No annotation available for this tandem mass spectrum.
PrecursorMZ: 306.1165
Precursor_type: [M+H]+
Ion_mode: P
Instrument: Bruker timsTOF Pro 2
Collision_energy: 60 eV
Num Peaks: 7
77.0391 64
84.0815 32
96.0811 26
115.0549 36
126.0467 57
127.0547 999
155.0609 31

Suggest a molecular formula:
C16H19NO3S
Proposed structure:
O=S(=O)(c1cccc2ccccc12)N1CCCC(CO)C1
